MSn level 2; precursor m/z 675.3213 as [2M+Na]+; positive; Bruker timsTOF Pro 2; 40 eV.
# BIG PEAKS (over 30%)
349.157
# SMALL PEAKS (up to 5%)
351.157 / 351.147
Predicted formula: C16H26N2O3S
